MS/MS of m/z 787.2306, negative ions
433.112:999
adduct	[M+HCOO]-
neutral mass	742.2320
formula	C33H42O19
precursor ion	C34H43O21-
fragments	433.112 C21H21O10-
class	Phenylpropanoids and polyketides > Flavonoids > Flavonoid glycosides
smiles	CC1OC(OCC2OC(Oc3c(-c4ccc(OCCO)c(OCCO)c4)oc4cc(OCCO)cc(O)c4c3=O)C(O)C(O)C2O)C(O)C(O)C1O
name	Troxerutin
instrument	Orbitrap ID-X
collision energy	NCE 20%
